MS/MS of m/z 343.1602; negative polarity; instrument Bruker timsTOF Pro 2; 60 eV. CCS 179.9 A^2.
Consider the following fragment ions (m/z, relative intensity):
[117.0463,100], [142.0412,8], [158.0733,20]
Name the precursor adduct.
[M-H]-
Neutral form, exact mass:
344.1671
Provide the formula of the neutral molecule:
C18H24N4OS
double_bond_equivalents:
9
Structure, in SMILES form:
CC1CCN(C(=O)C(C)SCc2nc(N)c3ccccc3n2)CC1
